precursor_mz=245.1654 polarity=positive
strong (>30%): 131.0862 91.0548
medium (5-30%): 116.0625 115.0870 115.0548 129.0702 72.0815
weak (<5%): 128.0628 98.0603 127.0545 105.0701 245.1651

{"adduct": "[M+H]+", "candidate_formulas": "C15H20N2O (+2.3 ppm), C12H21FN2O2 (-2.4 ppm), C13H25O2P (-4.5 ppm), C14H25ClO (-5.2 ppm); 6 CHNOPSFCl formulas within 10 ppm", "formula": "C15H20N2O", "fragments": "131.0862 C10H11+, 116.0625 C9H8+, 115.0870 C5H11N2O+, 115.0548 C9H7+, 91.0548 C7H7+", "groups": "urea, benzene ring", "smiles": "C=CCN(C)C(=O)NC1CCc2c(C)cccc21", "instrument": "Bruker timsTOF Pro 2", "collision_energy": "stepped 20/40/60 eV", "ccs": "156.4"}
